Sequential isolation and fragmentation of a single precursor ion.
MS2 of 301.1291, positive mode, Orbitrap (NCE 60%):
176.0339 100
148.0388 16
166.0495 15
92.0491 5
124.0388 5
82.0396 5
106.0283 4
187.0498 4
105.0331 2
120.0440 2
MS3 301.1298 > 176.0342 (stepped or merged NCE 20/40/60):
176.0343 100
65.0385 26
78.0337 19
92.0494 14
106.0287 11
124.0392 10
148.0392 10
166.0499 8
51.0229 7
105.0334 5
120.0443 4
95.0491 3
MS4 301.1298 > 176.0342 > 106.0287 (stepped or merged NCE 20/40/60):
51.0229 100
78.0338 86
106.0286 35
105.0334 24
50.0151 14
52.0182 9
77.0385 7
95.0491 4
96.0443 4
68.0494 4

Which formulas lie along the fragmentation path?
C15H17N4O3+ -(C6H11N3)-> C9H6NO3+ -(C3H2O2)-> C6H4NO+
{"adduct": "[M+H]+", "formula": "C15H16N4O3", "smiles": "CC(C)n1cc(NC(=O)c2ccc3c(c2)NC(=O)CO3)cn1"}
